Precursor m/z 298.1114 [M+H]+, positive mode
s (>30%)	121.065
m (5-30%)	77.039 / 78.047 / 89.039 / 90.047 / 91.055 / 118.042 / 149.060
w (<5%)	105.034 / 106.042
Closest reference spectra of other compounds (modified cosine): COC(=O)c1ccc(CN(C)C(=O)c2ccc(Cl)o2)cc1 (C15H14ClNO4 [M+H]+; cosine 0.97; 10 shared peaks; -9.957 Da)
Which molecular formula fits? C14H19NO4S
Proposed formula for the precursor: C14H20NO4S+
Exercise: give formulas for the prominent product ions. 121.065 C8H9O+; 118.042 C8H6O+; 91.055 C7H7+; 90.047 C7H6+; 77.039 C6H5+
Telltale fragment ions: 91.055 = benzyl/tropylium, 77.039 = phenyl
Assigned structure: COC(=O)c1ccc(CN(C)C2CCS(=O)(=O)C2)cc1
State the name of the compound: methyl 4-{[(1,1-dioxo-1lambda6-thiolan-3-yl)(methyl)amino]methyl}benzoate
Which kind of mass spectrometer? Bruker timsTOF Pro 2
Collision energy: 60 eV
Collision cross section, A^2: 170.8
